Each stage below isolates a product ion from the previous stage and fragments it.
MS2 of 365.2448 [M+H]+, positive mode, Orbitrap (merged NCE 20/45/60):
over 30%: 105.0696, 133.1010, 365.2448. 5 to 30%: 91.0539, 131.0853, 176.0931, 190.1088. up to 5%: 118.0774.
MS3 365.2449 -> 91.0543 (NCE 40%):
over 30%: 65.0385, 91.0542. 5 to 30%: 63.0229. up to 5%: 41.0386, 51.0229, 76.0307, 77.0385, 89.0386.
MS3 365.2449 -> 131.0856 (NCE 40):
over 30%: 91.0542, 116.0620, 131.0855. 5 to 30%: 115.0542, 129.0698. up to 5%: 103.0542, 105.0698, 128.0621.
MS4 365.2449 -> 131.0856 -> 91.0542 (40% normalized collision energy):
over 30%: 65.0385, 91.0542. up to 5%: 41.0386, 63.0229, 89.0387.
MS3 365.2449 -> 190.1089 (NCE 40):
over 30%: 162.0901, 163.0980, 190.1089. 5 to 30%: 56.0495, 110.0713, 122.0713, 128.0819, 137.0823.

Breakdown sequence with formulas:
C21H29N6+ -(C14H22N6)-> C7H7+
C21H29N6+ -(C11H18N6)-> C10H11+ -(C3H4)-> C7H7+
C21H29N6+ -(C12H17N)-> C9H12N5+
FORMULA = C21H28N6
SMILES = CC(C)c1ccc(CN2CCN(c3cnn4c(CC)nnc4c3)CC2)cc1
